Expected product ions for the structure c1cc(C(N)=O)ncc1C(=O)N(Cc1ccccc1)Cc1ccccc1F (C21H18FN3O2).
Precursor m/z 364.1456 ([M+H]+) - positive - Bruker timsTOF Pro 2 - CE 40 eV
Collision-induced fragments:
200.051 / 3,
182.060 / 14,
172.056 / 3,
154.066 / 9,
109.045 / 32 (C7H6F+),
91.054 / 100 (C7H7+)
CCS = 187.2
